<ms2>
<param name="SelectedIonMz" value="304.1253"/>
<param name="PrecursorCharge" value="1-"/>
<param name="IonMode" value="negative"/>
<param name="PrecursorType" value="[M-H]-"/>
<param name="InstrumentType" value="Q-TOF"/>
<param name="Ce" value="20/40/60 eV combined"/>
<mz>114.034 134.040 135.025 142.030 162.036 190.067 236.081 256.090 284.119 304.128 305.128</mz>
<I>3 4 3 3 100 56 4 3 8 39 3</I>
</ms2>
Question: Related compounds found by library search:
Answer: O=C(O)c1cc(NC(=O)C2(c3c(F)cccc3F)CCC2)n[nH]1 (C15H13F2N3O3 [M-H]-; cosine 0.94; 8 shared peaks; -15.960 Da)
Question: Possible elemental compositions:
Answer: C10H22ClF2N3O3 (+2.6 ppm), C16H17F2N3O (-4.6 ppm), C14H22F2NO2P (-10.0 ppm); 27 CHNOPSFCl formulas within 10 ppm
Question: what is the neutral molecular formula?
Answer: C16H17F2N3O
Question: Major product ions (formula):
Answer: 284.119 C16H15FN3O-; 236.081 C14H10N3O-; 190.067 C11H9FNO-; 162.036 C9H5FNO-; 135.025 C8H4FO-
Question: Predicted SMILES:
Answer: O=C(NCCc1cn[nH]c1)C1(c2c(F)cccc2F)CCC1
